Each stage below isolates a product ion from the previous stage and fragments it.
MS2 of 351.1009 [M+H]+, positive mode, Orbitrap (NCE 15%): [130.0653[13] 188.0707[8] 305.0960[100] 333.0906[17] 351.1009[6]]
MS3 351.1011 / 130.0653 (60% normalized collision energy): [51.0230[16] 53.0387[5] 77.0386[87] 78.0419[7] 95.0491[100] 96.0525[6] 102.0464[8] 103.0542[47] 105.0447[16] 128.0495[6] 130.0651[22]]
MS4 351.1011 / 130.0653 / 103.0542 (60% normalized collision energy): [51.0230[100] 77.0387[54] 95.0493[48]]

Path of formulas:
C16H19N2O5S+, minus C7H11NO5S gives C9H8N+, minus CHN gives C8H7+
FORMULA	C16H18N2O5S
SMILES	O=C(NC(Cc1c[nH]c2ccccc12)C(=O)O)C1CCS(=O)(=O)C1
